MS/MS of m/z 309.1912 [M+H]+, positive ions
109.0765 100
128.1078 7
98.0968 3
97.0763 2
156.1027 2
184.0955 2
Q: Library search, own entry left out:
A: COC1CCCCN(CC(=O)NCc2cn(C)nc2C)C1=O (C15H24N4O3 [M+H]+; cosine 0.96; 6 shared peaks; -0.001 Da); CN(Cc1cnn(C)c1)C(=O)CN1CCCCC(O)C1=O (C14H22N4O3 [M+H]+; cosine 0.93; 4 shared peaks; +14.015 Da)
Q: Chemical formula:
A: C15H24N4O3
Q: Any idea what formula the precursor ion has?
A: C15H25N4O3+
Q: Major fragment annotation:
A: 128.1078 C7H14NO+, 109.0765 C6H9N2+
Q: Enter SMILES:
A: COC1CCCCN(CC(=O)NCc2cnn(C)c2C)C1=O
Q: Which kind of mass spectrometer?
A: Bruker timsTOF Pro 2
Q: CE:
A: 40 eV
Q: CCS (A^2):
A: 167.4
